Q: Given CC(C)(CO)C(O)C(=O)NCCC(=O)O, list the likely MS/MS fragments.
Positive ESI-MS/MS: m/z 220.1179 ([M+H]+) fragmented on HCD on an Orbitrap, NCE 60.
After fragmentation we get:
[41.039]=249 (C3H5+), [43.018]=962 (C2H3O+), [45.034]=218 (C2H5O+), [55.018]=218 (C3H3O+), [55.054]=230 (C4H7+), [56.013]=251 (C2H2NO+), [57.070]=469 (C4H9+), [59.049]=228 (C3H7O+), [67.054]=735 (C5H7+), [70.029]=1000 (C3H4NO+), [90.055]=267 (C3H8NO2+), [95.049]=250 (C6H7O+)
